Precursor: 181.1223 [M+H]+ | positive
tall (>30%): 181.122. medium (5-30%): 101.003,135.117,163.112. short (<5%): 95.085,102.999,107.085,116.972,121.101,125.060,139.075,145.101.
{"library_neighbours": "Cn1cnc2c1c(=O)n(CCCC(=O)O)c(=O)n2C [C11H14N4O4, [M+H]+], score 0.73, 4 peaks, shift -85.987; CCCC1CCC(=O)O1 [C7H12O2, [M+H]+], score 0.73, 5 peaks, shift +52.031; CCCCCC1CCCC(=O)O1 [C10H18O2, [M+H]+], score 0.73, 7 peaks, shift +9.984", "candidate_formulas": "C11H16O2 (0.0 ppm), C6H17ClN4 (+4.7 ppm)", "formula": "C11H16O2", "fragments": "163.112 C11H15O+, 135.117 C10H15+, 121.101 C9H13+, 107.085 C8H11+, 95.085 C7H11+", "class": "Organoheterocyclic compounds > Benzofurans", "name": "Dihydroactinidiolide", "smiles": "CC1(C)CCCC2(C)OC(=O)C=C12", "instrument": "Orbitrap ID-X", "collision_energy": "20% (normalized)"}
